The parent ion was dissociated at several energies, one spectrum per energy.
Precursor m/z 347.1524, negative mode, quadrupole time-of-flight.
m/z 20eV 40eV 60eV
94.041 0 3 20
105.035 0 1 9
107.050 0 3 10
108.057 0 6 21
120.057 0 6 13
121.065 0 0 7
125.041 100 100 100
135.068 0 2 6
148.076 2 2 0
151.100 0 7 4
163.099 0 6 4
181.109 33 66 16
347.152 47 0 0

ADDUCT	[M-H]-
FORMULA	C17H21FN4O3
SMILES	Cc1ccc(F)c(OCC(=O)N(C)CC2OCCC2c2ncn[nH]2)c1
